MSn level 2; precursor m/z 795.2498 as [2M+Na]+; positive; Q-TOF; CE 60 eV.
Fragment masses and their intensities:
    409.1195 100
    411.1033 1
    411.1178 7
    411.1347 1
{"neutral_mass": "386.1300", "formula": "C20H22N2O4S", "fragments": "409.1195 C20H22N2NaO4S+"}
